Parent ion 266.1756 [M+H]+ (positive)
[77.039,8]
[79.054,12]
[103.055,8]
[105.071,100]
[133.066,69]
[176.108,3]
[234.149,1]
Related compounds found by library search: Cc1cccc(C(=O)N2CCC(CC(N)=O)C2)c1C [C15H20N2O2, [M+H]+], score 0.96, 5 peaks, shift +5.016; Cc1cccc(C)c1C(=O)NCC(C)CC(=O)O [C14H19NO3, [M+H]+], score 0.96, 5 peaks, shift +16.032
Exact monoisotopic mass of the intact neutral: 265.1678
Which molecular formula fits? C15H23NO3
Major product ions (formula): 133.066 C9H9O+; 105.071 C8H9+; 103.055 C8H7+; 77.039 C6H5+
Any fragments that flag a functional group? 77.039 = phenyl
Q: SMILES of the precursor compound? COCCN(CCOC)C(=O)c1cccc(C)c1C
Which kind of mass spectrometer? Bruker timsTOF Pro 2
Collision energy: 40 eV
Collision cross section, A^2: 158.8
